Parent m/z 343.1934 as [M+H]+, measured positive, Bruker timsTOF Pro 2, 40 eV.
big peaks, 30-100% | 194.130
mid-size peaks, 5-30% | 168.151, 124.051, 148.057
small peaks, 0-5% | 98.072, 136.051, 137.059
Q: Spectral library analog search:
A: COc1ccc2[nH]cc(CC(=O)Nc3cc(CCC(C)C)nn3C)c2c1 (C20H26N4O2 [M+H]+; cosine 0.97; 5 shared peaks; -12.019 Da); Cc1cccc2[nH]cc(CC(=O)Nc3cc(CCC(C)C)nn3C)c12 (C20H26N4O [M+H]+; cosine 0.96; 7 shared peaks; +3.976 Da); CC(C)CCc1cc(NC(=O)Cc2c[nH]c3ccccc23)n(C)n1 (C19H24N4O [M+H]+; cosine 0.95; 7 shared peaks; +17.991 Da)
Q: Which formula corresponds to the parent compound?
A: C19H23FN4O
Q: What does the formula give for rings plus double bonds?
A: 10
Q: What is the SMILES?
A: c1(NC(=O)Cc2c[nH]c3cc(F)ccc23)cc(CCC(C)C)nn1C
Q: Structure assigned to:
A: 2-(6-fluoro-1H-indol-3-yl)-N-[1-methyl-3-(3-methylbutyl)-1H-pyrazol-5-yl]acetamide
